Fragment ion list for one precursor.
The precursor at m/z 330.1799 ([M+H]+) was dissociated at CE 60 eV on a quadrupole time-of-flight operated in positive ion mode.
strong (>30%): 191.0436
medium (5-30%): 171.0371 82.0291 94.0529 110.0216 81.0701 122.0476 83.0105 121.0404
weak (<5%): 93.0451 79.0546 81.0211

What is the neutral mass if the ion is [M+H]+? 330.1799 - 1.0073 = 329.1726 Da.
33 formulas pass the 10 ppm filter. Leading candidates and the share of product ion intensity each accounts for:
C12H24N7O2P -0.9 ppm, 90%
C16H22F3N3O +3.4 ppm, 100%
C14H19N9O +4.2 ppm, 90%
C9H19F4N9 +8.1 ppm, 90%
C13H23N5O5 +8.2 ppm, 90%
Evidence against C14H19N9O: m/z 171.0371 is matched only by C7H5F2N2O+ from C16H22F3N3O.
Consensus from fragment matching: C16H22F3N3O (+3.4 ppm error, RDBE 6).
MS2 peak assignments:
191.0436 C7H6F3N2O+, loss of C9H17N
171.0371 C7H5F2N2O+, loss of C9H18FN
122.0476 C6H6N2O+, loss of C10H17F3N
94.0529 C5H6N2+, loss of C11H17F3NO
81.0701 C6H9+, loss of C10H14F3N3O
Fragment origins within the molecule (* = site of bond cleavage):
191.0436 *C(=O)c1cn(CC(F)(F)F)nc1C
122.0476 *Cn1cc(C(*)=O)c(C)n1
94.0529 *Cn1cc(*)c(C)n1
Candidate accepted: Cc1nn(CC(F)(F)F)cc1C(=O)N1CC2(CCC2)C1C(C)C, C16H22F3N3O.
